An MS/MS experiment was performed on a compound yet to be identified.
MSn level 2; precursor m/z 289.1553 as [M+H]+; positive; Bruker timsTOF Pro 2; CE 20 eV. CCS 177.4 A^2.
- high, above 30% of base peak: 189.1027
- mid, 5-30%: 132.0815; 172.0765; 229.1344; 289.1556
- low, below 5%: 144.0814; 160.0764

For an [M+H]+ ion, the uncharged species has mass 289.1553 - 1.0073 = 288.1480 Da.
20 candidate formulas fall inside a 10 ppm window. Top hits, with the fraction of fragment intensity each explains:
C7H22FN6O3P +1.8 ppm, 100%
C16H20N2O3 +2.2 ppm, 100%
C10H21N6O2P +5.8 ppm, 98%
C9H17FN8O2 +7.5 ppm, 100%
Equal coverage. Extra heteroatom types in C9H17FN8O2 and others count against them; C16H20N2O3 stands (+2.2 ppm, RDBE 8).
Identify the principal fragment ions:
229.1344 C14H17N2O+, loss of acetic acid (C2H4O2)
189.1027 C11H13N2O+, loss of C5H8O2
172.0765 C11H10NO+, loss of C5H11NO2
132.0815 C9H10N+, loss of C7H11NO3
The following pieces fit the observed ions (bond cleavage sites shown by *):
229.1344 *C(C)(C)NCc1cc(-c2ccc(C)cc2)no1
189.1027 *NCc1cc(-c2ccc(C)cc2)no1
172.0765 *Cc1cc(-c2ccc(C)cc2)no1
Record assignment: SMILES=Cc1ccc(-c2cc(CNC(C)(C)CC(=O)O)on2)cc1; formula=C16H20N2O3
